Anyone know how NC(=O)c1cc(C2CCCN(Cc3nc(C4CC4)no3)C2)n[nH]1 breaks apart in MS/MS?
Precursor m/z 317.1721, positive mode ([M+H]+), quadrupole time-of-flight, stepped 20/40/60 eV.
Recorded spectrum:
"190.099","100" "C10H12N3O+";"207.125","90" "C10H15N4O+";"317.173","12" "C15H21N6O2+";"147.056","7" "C8H7N2O+";"135.093","6" "C8H11N2+";"134.097","4";"91.055","4"
